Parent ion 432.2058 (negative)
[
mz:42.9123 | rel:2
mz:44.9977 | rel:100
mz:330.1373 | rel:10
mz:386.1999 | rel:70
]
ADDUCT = [M+HCOO]-
NEUTRAL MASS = 387.2071
CANDIDATE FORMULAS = C12H28ClF2N9O (+0.7 ppm), C20H26FN5O2 (+1.4 ppm), C20H29N5OS (-4.4 ppm); 28 CHNOPSFCl formulas within 5 ppm
FORMULA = C20H26FN5O2
FRAGMENTS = 386.1999 C20H25FN5O2-, 330.1373 C16H17FN5O2-
SMILES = C(=O)(NC1CC(C)(C)Oc2cc(F)ccc21)N1CCC(Cn2ccnn2)CC1
INSTRUMENT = Orbitrap ID-X
COLLISION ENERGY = 20% (normalized)
